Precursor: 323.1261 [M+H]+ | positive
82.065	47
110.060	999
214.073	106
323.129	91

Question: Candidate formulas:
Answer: C11H17F3N6S (+0.2 ppm), C15H19ClN4O2 (-2.6 ppm), C16H14N6O2 (+3.1 ppm), C12H19F5O4 (-4.7 ppm), C11H14F4N6O (+7.1 ppm); 62 CHNOPSFCl formulas within 10 ppm
Question: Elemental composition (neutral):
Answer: C16H14N6O2
Question: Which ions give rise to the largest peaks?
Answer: 214.073 C10H8N5O+, 110.060 C6H8NO+, 82.065 C5H8N+
Question: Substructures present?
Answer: benzene ring, pyrimidine
Question: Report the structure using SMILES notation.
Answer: CCc1cnc(Cn2cnc3c(nnn3-c3ccccc3)c2=O)o1
Question: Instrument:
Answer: Bruker timsTOF Pro 2
Question: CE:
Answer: 20 eV
Question: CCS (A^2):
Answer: 249.0
